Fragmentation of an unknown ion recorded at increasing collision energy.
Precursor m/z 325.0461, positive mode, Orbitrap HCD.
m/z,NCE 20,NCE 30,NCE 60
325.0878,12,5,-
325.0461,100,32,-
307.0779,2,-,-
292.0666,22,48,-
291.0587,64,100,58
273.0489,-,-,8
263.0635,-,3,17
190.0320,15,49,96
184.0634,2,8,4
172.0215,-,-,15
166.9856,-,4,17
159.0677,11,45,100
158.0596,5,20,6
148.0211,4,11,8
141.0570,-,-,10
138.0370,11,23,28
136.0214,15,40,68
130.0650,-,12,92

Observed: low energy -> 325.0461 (C17H13N2OS2+) base peak; high energy -> 159.0677 (C10H9NO+) base peak.
Adduct: [M+H]+
Fragments: 190.0320 C10H8NOS+, 172.0215 C10H6NS+, 166.9856 C7H5NS2+, 159.0677 C10H9NO+, 158.0596 C10H8NO+, 141.0570 C10H7N+, 136.0214 C7H6NS+, 130.0650 C9H8N+
Formula: C17H12N2OS2
Name: 4-[(1,3-benzothiazol-2-ylsulfanyl)methyl]-2(1H)-quinolinone
Smiles: O=c1cc(CSc2nc3ccccc3s2)c2ccccc2[nH]1
